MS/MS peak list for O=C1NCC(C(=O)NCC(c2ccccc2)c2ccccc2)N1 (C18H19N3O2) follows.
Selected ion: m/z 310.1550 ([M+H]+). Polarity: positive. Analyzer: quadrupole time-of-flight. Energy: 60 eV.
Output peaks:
77.0387[0.360] "C6H5+"
85.0398[0.380] "C3H5N2O+"
91.0546[0.036] "C7H7+"
102.0466[0.031] "C8H6+"
103.0543[1.000] "C8H7+"
115.0541[0.086]
120.0803[0.055] "C8H10N+"
128.0497[0.028] "C9H6N+"
141.0703[0.075]
152.0618[0.050]
153.0697[0.085]
165.0701[0.968] "C13H9+"
166.0777[0.668] "C13H10+"
178.0776[0.177] "C14H10+"
179.0859[0.177] "C14H11+"
181.1020[0.048] "C14H13+"
CCS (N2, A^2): 172.6
